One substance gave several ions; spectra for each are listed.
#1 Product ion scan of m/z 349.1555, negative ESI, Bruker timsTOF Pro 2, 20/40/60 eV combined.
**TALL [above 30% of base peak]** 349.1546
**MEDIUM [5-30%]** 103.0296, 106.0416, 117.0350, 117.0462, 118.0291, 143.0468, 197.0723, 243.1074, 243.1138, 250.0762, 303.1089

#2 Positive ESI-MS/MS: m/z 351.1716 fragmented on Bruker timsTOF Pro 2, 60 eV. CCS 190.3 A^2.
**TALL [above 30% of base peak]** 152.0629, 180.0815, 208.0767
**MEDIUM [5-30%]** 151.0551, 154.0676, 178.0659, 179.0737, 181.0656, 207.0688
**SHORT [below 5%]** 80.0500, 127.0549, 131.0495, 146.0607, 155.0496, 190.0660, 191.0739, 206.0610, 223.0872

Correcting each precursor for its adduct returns 350.1628 from 349.1555 as [M-H]-, 350.1643 from 351.1716 as [M+H]+.
- Give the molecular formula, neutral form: C21H22N2O3
- Major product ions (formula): from the [M-H]- precursor, 250.0762 C15H10N2O2-; 197.0723 C12H9N2O-; 118.0291 C7H4NO-; 117.0462 C7H5N2-; 117.0350 C8H5O-
- SMILES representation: CCOC1CC(C(=O)NC(c2cccnc2)c2cc3ccccc3o2)C1
